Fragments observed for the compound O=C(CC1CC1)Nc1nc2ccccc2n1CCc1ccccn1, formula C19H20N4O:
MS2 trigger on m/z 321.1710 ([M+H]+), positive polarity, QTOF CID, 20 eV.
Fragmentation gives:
+++ (>30%): 106.0660, 216.1137
++ (5-30%): 160.0512, 265.1095, 321.1721
+ (<5%): 134.0721
